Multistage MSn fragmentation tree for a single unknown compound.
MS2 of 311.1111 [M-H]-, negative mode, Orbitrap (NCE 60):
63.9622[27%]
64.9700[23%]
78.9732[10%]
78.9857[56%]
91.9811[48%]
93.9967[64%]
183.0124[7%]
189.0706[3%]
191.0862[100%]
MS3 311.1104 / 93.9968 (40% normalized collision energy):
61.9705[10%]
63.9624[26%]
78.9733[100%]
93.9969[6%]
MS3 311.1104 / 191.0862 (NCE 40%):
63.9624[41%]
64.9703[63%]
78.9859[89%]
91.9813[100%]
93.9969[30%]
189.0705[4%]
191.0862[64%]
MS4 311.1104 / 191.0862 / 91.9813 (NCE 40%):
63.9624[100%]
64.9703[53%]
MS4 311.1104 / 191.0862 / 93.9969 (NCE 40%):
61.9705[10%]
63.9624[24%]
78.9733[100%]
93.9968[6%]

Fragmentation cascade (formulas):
C11H23N2O4S2-, minus C10H19NO2S gives CH4NO2S-
C11H23N2O4S2-, minus C4H8O2S gives C7H15N2O2S-, minus C6H13N gives CH2NO2S-
C11H23N2O4S2-, minus C4H8O2S gives C7H15N2O2S-, minus C6H11N gives CH4NO2S-
Best-fit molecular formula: C11H24N2O4S2
Structure, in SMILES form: CCCCS(=O)(=O)N1CCCCC1CNS(C)(=O)=O
